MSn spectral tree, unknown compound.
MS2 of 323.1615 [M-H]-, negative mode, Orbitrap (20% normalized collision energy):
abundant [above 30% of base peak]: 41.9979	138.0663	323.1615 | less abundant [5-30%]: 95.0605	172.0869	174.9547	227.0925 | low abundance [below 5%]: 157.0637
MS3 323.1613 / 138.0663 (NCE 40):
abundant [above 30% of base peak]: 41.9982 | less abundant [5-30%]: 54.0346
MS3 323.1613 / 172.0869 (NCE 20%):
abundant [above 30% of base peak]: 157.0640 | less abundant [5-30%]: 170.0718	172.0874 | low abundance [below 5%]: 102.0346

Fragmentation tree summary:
C17H19N6O-, minus C11H11N3 gives C6H8N3O-
C17H19N6O-, minus C7H9N3O gives C10H10N3-
Question: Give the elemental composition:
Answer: C17H20N6O
Question: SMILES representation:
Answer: Cc1cc(C(=O)NCCc2nnc(-c3ccccc3)n2C)n(C)n1
